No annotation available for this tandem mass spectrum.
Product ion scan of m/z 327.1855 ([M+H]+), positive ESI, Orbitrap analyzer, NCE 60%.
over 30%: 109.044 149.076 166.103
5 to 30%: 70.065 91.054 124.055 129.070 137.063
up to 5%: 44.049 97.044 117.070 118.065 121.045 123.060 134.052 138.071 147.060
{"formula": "C20H23FN2O", "smiles": "O=C(NCCCc1ccccc1)NCC1(c2ccc(F)cc2)CC1"}
